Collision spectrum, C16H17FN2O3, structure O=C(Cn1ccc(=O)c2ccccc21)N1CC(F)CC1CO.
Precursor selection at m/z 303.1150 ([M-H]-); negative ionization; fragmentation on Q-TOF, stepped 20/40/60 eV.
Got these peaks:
strong (>30%): 144.0459 [C9H6NO-] 158.0612 [C10H8NO-] 184.0408 [C11H6NO2-] 253.0997
medium (5-30%): 128.0504 [C9H6N-] 157.0532 [C10H7NO-] 202.0512 283.1087 [C16H15N2O3-]
weak (<5%): 102.0348
CCS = 172.1
